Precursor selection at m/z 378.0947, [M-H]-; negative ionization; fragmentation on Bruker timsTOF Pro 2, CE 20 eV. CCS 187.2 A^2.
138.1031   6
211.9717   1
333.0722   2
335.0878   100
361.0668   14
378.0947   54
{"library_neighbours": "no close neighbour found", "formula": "C16H22BrN5O", "smiles": "CN(Cc1n[nH]c(C(C)(C)C)n1)C(C(N)=O)c1cccc(Br)c1"}
